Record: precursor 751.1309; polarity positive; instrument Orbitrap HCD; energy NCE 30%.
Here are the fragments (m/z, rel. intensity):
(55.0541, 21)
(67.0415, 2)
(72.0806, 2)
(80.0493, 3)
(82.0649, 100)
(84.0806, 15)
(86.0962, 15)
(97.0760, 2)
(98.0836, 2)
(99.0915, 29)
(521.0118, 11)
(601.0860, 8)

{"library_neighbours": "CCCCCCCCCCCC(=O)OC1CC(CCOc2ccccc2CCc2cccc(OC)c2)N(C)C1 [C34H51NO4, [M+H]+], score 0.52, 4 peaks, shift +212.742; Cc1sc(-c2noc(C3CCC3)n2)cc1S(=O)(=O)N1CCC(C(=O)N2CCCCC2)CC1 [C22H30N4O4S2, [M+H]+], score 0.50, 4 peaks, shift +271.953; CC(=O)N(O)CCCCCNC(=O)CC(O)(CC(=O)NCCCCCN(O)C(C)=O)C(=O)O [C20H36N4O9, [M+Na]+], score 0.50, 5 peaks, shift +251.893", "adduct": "[M+H]+", "formula": "C33H31Cl2F3N6O3S2", "fragments": "99.0915 C5H11N2+, 86.0962 C5H12N+, 84.0806 C5H10N+, 82.0649 C5H8N+, 55.0541 C4H7+", "diagnostic_ions": "84.0806 = tetrahydropyridinium (piperidine type)", "smiles": "O=C(NN1CCCCC1)c1nn(-c2ccc(Cl)cc2Cl)c(-c2ccc(C#Cc3ccc(C(F)(F)F)cc3)s2)c1CNS(=O)(=O)N1CCCC1", "name": "CB1-IN-1"}
